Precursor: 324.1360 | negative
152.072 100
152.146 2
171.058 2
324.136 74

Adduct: [M-H]-
Formula: C18H19N3O3
Fragments: 152.072 C8H10NO2-
Smiles: C(CC(=O)Nc1cccc(C#N)c1)N1C(=O)C2CCCCC2C1=O
Instrument: Bruker timsTOF Pro 2
Collision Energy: 20 eV
Ccs: 175.3
